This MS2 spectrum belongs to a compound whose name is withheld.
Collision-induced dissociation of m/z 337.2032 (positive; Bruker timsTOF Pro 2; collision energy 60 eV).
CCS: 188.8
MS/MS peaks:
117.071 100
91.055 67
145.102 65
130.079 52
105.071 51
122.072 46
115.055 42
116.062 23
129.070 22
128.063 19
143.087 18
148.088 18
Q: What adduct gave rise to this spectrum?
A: [M+H]+
Q: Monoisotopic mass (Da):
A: 336.1950
Q: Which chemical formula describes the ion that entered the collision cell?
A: C20H25N4O+
Q: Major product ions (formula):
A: 145.102 C11H13+, 130.079 C10H10+, 117.071 C9H9+, 105.071 C8H9+, 91.055 C7H7+
Q: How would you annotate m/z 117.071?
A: C9H9+
Q: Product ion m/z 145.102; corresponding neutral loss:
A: C9H12N4O
Q: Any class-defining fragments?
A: 91.055 = benzyl/tropylium
Q: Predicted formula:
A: C20H24N4O
Q: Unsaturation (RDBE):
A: 11
Q: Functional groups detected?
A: amide; aniline nitrogen; benzene ring; piperazine
Q: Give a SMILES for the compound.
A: O=C(C1CCc2ccccc2CC1)N1CCN(c2cccnn2)CC1
